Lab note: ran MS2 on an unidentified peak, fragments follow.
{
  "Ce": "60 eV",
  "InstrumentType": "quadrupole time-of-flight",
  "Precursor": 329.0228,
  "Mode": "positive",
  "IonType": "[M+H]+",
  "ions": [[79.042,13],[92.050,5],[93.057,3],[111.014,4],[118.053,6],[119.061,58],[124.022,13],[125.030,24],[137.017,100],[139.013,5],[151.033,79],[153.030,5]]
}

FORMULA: C13H10F2N2O2S2
SMILES: O=S(=O)(c1ccc(F)cc1F)N1CCSc2ccncc21
